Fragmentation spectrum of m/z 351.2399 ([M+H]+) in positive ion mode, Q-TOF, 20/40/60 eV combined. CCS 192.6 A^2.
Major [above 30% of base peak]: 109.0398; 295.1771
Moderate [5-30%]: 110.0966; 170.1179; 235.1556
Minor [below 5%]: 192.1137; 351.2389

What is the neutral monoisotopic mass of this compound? 350.2318
Possible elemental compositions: C18H30N4O3 (+2.4 ppm), C17H34O7 (+6.2 ppm), C23H30N2O (-9.1 ppm), C16H29F3N4O (+9.4 ppm); 19 CHNOPSFCl formulas within 10 ppm
Suggest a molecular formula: C18H30N4O3
Formula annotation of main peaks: 295.1771 C14H23N4O3+, 235.1556 C12H19N4O+, 170.1179 C9H16NO2+, 110.0966 C7H12N+, 109.0398 C5H5N2O+
Neutral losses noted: C4H8 (butene) to 295.1771
Which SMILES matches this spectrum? Cn1cc(C(=O)NCC2CCN(CCC(=O)OC(C)(C)C)CC2)cn1
